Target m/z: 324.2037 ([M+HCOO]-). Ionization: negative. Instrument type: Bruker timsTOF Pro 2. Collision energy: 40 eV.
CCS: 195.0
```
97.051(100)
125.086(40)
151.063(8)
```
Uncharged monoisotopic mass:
279.2059
Formula:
C14H25N5O
PRECURSOR_FORMULA:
C15H26N5O3-
Which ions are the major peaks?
151.063 C6H7N4O-; 97.051 C3H5N4-
double_bond_equivalents:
5
Structure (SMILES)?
CCn1nncc1CNC(=O)NC1CC1CC(C)(C)C
